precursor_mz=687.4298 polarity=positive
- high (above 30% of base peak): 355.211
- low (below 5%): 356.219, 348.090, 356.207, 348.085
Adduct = [2M+Na]+
Neutral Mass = 332.2212
Formula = C18H28N4O2
Fragments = 355.211 C18H28N4NaO2+
Rdbe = 7
Instrument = Bruker timsTOF Pro 2
Collision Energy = 40 eV
Ccs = 248.5
